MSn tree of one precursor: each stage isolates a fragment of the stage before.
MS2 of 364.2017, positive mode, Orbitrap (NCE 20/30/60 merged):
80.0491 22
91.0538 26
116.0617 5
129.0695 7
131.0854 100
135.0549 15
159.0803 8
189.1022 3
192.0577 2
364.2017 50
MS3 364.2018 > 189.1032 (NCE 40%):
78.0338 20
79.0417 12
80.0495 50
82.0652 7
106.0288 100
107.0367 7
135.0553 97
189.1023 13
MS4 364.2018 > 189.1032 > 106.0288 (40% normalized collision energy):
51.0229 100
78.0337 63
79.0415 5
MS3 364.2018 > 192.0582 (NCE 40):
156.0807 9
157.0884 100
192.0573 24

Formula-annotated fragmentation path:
C22H26N3O2+ -(C11H13NO)-> C11H13N2O+ -(C5H9N)-> C6H4NO+
What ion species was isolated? [M+H]+
Which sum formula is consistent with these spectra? C22H25N3O2
Annotated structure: Cc1ccccc1C1(C(=O)NC2CCN(C(=O)c3ccncc3)CC2)CC1
